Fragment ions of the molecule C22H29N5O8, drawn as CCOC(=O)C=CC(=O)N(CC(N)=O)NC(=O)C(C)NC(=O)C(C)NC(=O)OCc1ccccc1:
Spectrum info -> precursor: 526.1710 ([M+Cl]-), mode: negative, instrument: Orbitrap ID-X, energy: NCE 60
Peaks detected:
#质荷比,相对强度,归属
113.0352,1.00,C4H5N2O2-
141.0665,0.86,C6H9N2O2-
151.0145,0.59,C6H3N2O3-
184.0722,0.50,C7H10N3O3-
96.0087,0.42,C4H2NO2-
110.0243,0.30,
108.0087,0.26,C5H2NO2-
87.0560,0.22,C3H7N2O-
166.0618,0.19,C7H8N3O2-
153.0302,0.16,C6H5N2O3-
41.9982,0.16,CNO-
142.0504,0.16,
82.0294,0.16,C4H4NO-
111.0196,0.14,C4H3N2O2-
97.0403,0.14,C4H5N2O-
154.0506,0.13,C7H8NO3-
139.0508,0.12,C6H7N2O2-
71.0247,0.12,C2H3N2O-
156.0774,0.12,C6H10N3O2-
109.0403,0.12,C5H5N2O-
